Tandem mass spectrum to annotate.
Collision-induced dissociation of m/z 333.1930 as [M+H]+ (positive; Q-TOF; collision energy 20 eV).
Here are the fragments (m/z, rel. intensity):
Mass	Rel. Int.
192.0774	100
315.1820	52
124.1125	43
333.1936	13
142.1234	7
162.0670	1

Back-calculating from [M+H]+, 333.1930 - 1.0073 yields a neutral mass of 332.1857 Da.
24 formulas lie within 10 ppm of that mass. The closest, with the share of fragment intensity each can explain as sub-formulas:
C10H24N10OS +0.6 ppm, 99%
C15H29N2O4P -2.3 ppm, 100%
C17H24N4O3 +2.7 ppm, 100%
C16H29ClN2O3 -2.9 ppm, 100%
C12H25ClN8O +5.2 ppm, 99%
Parsimony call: C17H24N4O3 (+2.7 ppm, RDBE 8) beats C15H29N2O4P, which covers the fragments equally but needs more heteroatom kinds.
Proposed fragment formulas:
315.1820 C17H23N4O2+, loss of water (H2O)
192.0774 C9H10N3O2+, loss of C8H15NO
142.1234 C8H16NO+, loss of C9H9N3O2
124.1125 C8H14N+, loss of C9H11N3O3
Substructures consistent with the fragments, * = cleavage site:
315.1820 *C1(C2CC2)CCCN(C(=O)NCc2ncc3c(n2)CCOC3)C1
192.0774 *C(=O)NCc1ncc2c(n1)CCOC2
142.1234 *N1CCCC(O)(C2CC2)C1
124.1125 *N1CCCC(*)(C2CC2)C1
Result: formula C17H24N4O3, SMILES O=C(NCc1ncc2c(n1)CCOC2)N1CCCC(O)(C2CC2)C1
